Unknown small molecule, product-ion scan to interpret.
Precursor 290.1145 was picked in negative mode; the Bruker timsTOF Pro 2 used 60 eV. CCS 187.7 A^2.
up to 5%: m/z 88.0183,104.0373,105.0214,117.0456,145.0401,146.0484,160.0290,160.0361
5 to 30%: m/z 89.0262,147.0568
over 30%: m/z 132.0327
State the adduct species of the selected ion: [M-H]-. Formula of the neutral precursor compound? C14H17N3O4. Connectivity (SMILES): CC(C)C(NC(=O)c1ccc2[nH]c(=O)n(C)c2c1)C(=O)O.
